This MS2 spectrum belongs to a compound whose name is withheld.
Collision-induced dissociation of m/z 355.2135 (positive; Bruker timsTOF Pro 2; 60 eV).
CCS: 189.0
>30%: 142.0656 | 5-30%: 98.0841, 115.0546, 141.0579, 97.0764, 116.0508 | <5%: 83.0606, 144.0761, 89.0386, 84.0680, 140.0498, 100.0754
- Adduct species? [M+H]+
- PRECURSOR_FORMULA: C20H27N4O2+
- Note: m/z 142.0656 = C10H8N+
- What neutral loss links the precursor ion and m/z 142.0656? C10H19N3O2
- Give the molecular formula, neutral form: C20H26N4O2
- Degrees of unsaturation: 10
- Predicted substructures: amide; tertiary amine; benzene ring; pyridine; piperazine; morpholine
- Please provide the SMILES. O=C(CN1CCN(Cc2cccc3cccnc23)CC1)N1CCOCC1
